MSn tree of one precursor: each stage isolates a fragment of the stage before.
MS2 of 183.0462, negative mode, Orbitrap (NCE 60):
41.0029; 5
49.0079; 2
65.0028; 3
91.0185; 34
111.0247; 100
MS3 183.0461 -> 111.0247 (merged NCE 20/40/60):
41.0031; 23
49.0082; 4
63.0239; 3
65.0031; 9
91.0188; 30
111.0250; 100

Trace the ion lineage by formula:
C9H8FO3- -(C3H4O2)-> C6H4FO-
Name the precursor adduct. [M-H]-
MolecularFormula: C9H9FO3
Structure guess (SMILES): CC(Oc1cccc(F)c1)C(=O)O
Can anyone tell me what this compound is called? 2-(3-fluorophenoxy)propanoic acid
